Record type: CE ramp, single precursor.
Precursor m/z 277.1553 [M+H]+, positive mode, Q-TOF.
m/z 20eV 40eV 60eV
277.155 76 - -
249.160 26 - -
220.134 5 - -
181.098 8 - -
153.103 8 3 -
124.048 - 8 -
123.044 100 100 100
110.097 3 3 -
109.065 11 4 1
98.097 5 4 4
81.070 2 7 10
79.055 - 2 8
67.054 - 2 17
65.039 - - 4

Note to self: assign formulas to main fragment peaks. 249.160 C14H21N2O2+; 123.044 C7H7O2+; 109.065 C7H9O+; 81.070 C6H9+; 67.054 C5H7+. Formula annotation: C15H20N2O3. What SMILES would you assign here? Cc1cc(C(=O)N2CC(=O)NC3CCCCC32)oc1C.
